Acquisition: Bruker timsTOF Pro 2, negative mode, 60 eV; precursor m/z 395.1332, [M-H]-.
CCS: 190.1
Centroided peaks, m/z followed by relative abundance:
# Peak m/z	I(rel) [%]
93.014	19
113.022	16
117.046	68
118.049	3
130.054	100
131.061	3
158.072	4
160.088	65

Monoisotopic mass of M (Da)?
396.1398
What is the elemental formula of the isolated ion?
C21H17F2N4O2-
Interpret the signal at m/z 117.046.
C7H5N2-
Loss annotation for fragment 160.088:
C12H7F2NO2
Molecular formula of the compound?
C21H18F2N4O2
Substructure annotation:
amide, benzene ring, imidazole, aryl fluoride
In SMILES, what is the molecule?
CN(Cc1nc2ccccc2[nH]1)C(=O)CCc1ncc(-c2c(F)cccc2F)o1
